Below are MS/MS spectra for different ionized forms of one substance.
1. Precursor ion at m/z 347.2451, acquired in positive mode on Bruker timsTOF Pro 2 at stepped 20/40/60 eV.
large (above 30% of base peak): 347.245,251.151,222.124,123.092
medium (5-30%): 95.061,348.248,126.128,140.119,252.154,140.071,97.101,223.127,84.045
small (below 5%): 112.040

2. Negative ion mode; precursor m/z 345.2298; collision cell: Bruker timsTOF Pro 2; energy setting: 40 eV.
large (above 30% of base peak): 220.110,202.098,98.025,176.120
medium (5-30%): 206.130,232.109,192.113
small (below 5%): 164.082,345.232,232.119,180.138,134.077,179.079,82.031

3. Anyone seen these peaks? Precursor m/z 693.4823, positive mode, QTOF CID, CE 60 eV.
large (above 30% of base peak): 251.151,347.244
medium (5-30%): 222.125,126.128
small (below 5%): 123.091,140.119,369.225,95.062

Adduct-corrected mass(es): 346.2378 from 347.2451 as [M+H]+; 346.2371 from 345.2298 as [M-H]-; 346.2375 from 693.4823 as [2M+H]+.
{"formula": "C19H30N4O2", "fragments": "from the [2M+H]+ precursor, 347.244 C19H31N4O2+, 251.151 C12H19N4O2+, 222.125 C11H16N3O2+, 126.128 C8H16N+", "smiles": "C(CCNC(=O)C1CC(=O)N(C2CCC(C)CC2)C1)c1cn[nH]c1C"}
